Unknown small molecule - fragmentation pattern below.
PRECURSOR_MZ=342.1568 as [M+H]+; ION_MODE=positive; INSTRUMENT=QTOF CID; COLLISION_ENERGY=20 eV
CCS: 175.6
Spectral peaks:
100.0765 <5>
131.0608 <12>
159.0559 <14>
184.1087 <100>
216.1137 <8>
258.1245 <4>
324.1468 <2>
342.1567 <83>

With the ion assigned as [M+H]+, the free molecule has mass 342.1568 - 1.0073 = 341.1495.
Within 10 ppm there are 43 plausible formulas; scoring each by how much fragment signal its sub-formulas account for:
C17H19N5O3 +2.2 ppm, 100%
C12H20ClN9O +4.7 ppm, 100%
C11H20N9O2P +5.2 ppm, 100%
Fragment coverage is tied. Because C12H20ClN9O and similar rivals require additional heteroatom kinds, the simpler C17H19N5O3 is chosen (+2.2 ppm; RDBE 11).
Product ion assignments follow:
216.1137 C12H14N3O+, loss of C5H6N2O2
184.1087 C8H14N3O2+, loss of C9H6N2O
159.0559 C9H7N2O+, loss of C8H13N3O2
131.0608 C8H7N2+, loss of C9H13N3O3
100.0765 C5H10NO+, loss of C12H10N4O2; methylene-morpholinium
Answer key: 2-(1H-indazol-6-yl)-1-[(2R,6R)-2-methyl-6-(5-methyl-1,3,4-oxadiazol-2-yl)morpholin-4-yl]ethan-1-one (C17H19N5O3); SMILES Cc1nnc(C2CN(C(=O)Cc3ccc4cn[nH]c4c3)CC(C)O2)o1
